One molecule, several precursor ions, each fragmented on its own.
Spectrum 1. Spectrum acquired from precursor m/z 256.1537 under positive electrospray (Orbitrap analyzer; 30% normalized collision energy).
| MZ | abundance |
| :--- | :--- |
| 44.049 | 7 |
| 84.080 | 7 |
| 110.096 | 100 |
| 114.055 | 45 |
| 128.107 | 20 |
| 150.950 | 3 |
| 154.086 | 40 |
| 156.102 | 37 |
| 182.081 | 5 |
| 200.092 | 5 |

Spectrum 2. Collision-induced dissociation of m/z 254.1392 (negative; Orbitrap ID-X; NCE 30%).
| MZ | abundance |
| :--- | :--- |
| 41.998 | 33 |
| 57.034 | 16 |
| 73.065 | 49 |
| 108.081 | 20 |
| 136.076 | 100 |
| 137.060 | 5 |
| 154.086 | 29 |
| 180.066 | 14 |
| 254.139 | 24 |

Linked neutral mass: 255.1464 from 256.1537 as [M+H]+; 255.1465 from 254.1392 as [M-H]-
Which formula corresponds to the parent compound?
C13H21NO4
Top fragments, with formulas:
from the [M+H]+ precursor, 156.102 C8H14NO2+, 154.086 C8H12NO2+, 128.107 C7H14NO+, 114.055 C5H8NO2+, 110.096 C7H12N+
Enter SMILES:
C=CCC1(C(=O)O)CCCN1C(=O)OC(C)(C)C
